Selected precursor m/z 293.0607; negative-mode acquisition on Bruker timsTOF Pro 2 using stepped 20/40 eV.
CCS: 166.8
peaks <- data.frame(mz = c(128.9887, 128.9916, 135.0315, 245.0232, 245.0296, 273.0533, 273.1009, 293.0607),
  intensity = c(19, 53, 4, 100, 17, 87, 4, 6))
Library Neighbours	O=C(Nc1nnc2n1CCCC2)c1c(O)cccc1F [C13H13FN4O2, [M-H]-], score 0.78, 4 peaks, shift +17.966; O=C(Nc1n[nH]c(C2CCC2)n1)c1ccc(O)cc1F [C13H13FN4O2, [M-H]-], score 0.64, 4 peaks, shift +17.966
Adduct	[M-H]-
Neutral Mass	294.0684
Formula	C13H12ClFN4O
Precursor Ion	C13H11ClFN4O-
Neutral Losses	FH (hydrogen fluoride) to 273.0533
Smiles	O=C(Nc1nnc2n1CCCC2)c1c(F)cccc1Cl
